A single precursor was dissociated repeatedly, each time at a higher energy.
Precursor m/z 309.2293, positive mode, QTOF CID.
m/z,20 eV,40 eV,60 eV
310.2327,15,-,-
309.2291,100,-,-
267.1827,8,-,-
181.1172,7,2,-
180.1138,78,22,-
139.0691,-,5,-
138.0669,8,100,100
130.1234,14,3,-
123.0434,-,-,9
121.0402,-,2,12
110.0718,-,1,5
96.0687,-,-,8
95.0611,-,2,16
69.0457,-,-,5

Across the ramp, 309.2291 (C16H29N4O2+) is the base peak at the low end and 138.0669 (C6H8N3O+) at the high end.
Which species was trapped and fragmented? [M+H]+. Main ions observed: 180.1138 C9H14N3O+, 138.0669 C6H8N3O+, 130.1234 C7H16NO+, 121.0402 C6H5N2O+, 95.0611 C5H7N2+. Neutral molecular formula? C16H28N4O2. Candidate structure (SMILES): Cc1nn(C(C)C)c(C)c1NC(=O)N1CCC(C(C)O)CC1.
